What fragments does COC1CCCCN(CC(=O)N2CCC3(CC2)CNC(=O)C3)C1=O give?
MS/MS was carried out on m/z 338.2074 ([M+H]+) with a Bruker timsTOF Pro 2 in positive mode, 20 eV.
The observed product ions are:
128.107:61[C7H14NO+] 156.102:206[C8H14NO2+] 184.097:999[C9H14NO3+]
Collision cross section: 180.1
